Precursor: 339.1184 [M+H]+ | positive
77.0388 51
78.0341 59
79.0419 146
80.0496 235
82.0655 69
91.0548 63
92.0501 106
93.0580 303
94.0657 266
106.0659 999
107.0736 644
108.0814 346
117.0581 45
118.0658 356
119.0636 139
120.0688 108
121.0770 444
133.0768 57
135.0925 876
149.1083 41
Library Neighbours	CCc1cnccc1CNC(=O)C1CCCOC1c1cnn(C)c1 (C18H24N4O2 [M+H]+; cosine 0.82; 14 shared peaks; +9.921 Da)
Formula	C16H19FN2O3S
Diagnostic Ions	77.0388 = phenyl
Rdbe	8
Groups	methoxy; sulfonamide; benzene ring; pyridine; aryl fluoride
Smiles	CCN(C(C)c1cccnc1)S(=O)(=O)c1ccc(F)c(OC)c1
Name	N-ethyl-4-fluoro-3-methoxy-N-[1-(pyridin-3-yl)ethyl]benzene-1-sulfonamide
Instrument	Bruker timsTOF Pro 2
Collision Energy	60 eV
Ccs	178.7
